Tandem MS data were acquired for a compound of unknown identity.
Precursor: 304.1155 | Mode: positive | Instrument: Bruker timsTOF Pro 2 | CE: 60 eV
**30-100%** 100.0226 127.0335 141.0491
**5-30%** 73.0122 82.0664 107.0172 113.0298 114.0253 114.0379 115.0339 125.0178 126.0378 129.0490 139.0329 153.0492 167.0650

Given [M+H]+, one obtains M = 304.1155 - 1.0073 = 303.1082 Da.
formula_candidates=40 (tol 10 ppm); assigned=C12H21N3O2S2; error=+2.3 ppm; rdbe=4
Observed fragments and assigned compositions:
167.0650 C8H11N2S+, loss of C4H11NO2S
141.0491 C6H9N2S+, loss of C6H13NO2S
139.0329 C6H7N2S+, loss of C6H15NO2S
127.0335 C5H7N2S+, loss of C7H15NO2S
125.0178 C5H5N2S+, loss of C7H17NO2S
114.0379 C5H8NS+, loss of C7H14N2O2S
114.0253 C4H6N2S+, loss of C8H16NO2S
100.0226 C4H6NS+, loss of C8H16N2O2S
82.0664 C5H8N+, loss of C7H14N2O2S2
Fragment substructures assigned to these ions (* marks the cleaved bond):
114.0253 *N(*)c1nc(C)cs1
100.0226 *c1nc(C)cs1
These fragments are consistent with 1-(2-methanesulfonylethyl)-4-(4-methyl-1,3-thiazol-2-yl)-1,4-diazepane, C12H21N3O2S2 (Cc1csc(N2CCCN(CCS(C)(=O)=O)CC2)n1).
